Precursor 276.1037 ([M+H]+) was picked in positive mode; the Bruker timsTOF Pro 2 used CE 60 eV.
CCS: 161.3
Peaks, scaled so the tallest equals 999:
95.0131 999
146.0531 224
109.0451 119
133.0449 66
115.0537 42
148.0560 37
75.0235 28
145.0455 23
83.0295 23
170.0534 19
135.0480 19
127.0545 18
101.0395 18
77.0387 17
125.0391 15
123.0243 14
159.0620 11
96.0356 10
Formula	C15H14FNO3
Fragments	148.0560 C9H7FN+, 146.0531 C10H7F+, 133.0449 C9H6F+, 115.0537 C9H7+, 109.0451 C7H6F+, 95.0131 C5H3O2+
Name	2-(4-fluorophenyl)-4-(furan-2-carbonyl)morpholine
Smiles	O=C(c1ccco1)N1CCOC(c2ccc(F)cc2)C1
